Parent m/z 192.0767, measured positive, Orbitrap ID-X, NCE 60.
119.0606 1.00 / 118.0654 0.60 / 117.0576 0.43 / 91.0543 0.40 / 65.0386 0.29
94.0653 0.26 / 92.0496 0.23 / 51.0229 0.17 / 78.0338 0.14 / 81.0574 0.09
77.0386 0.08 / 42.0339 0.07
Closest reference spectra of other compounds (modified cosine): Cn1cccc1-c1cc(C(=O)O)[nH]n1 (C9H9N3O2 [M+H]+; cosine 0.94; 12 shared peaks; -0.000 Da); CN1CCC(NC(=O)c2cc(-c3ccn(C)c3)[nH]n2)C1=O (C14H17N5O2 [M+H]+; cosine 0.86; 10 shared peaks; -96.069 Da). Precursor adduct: [M+H]+. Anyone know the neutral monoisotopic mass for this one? 191.0695. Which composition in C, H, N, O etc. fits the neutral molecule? C9H9N3O2. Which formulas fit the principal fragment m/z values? 78.0338 C5H4N+, 65.0386 C5H5+, 51.0229 C4H3+. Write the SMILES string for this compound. Cn1ccc(-c2cc(C(=O)O)[nH]n2)c1.
